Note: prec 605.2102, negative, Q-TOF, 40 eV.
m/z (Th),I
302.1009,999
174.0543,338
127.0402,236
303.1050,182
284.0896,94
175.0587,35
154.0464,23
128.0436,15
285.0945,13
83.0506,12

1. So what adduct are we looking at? [2M-H]-
2. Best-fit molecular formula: C14H16F3NO3
3. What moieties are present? carboxylic acid, amide, benzene ring, trifluoromethyl
4. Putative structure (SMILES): Cc1ccc(C(F)(F)F)cc1NC(=O)CC(C)(C)C(=O)O
